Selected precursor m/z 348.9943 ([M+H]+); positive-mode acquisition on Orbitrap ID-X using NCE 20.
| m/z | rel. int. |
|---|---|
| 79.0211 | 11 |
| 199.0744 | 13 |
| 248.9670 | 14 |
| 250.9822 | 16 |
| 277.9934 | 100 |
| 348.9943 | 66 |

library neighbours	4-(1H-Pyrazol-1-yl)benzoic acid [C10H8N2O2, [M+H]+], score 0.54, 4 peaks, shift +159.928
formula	C13H9BrN4O3
smiles	O=C1CN(N=Cc2ncc(-c3ccc(Br)cc3)o2)C(=O)N1
name	Azumolene
